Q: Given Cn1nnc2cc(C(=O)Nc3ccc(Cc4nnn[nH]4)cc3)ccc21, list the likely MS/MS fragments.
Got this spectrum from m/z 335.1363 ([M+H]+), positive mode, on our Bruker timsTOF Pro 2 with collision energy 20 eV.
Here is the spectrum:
5-30%	132.0451 [C8H6NO+]	335.1362 [C16H15N8O+]
above 30% of base peak	160.0511 [C8H6N3O+]	265.1085 [C15H13N4O+]
